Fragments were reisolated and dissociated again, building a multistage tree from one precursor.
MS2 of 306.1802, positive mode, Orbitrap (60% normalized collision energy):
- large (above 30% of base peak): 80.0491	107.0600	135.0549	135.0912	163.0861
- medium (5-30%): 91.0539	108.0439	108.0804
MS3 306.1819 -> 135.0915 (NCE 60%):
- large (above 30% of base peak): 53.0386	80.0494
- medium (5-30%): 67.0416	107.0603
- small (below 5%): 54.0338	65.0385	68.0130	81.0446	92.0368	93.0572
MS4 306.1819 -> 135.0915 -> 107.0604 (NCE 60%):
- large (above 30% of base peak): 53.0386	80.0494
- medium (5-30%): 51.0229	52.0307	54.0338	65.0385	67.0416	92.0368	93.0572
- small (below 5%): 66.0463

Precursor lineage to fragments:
C16H24N3O3+ -(C8H13NO3)-> C8H11N2+ -(C2H4)-> C6H7N2+
1. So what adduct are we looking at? [M+H]+
2. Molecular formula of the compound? C16H23N3O3
3. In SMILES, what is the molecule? CCn1cc(C(=O)N2CCCCC2CC(=O)O)c(C2CC2)n1
